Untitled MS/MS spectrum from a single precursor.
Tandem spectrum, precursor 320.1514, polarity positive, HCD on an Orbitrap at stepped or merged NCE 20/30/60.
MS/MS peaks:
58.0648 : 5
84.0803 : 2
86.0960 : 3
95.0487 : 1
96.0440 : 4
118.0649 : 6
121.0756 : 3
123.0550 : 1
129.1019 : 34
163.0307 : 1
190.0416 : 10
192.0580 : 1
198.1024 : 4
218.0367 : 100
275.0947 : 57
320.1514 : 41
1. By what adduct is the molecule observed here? [M+H]+
2. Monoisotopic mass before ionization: 319.1451
3. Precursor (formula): C17H23ClN3O+
4. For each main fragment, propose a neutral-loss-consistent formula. 275.0947 C15H16ClN2O+; 218.0367 C12H9ClNO+; 129.1019 C6H13N2O+
5. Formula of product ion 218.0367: C12H9ClNO+
6. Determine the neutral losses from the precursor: C2H7N (dimethylamine or ethylamine) to 275.0947
7. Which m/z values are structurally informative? 58.0648 = dimethyliminium
8. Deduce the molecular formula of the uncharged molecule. C17H22ClN3O
9. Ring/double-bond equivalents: 8
10. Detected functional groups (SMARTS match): amide; tertiary amine; benzene ring; aryl chloride
11. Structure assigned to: 4-(4-chlorophenyl)-N-[3-(dimethylamino)propyl]-1-methyl-1H-pyrrole-2-carboxamide
12. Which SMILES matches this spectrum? CN(C)CCCNC(=O)c1cc(-c2ccc(Cl)cc2)cn1C
